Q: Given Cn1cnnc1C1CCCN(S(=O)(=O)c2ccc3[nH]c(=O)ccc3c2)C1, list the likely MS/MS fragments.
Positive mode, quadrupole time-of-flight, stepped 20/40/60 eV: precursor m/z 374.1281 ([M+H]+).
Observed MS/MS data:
strong (>30%): 374.129 [C17H20N5O3S+]
medium (5-30%): 83.073 [C5H9N+] 84.056 [C3H6N3+] 110.072 [C5H8N3+] 116.050 [C8H6N+] 136.087 [C7H10N3+] 138.103 [C7H12N3+] 144.045 [C9H6NO+] 160.040 167.130 [C8H15N4+] 229.076
weak (<5%): 208.007 [C9H6NO3S+]
CCS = 190.4
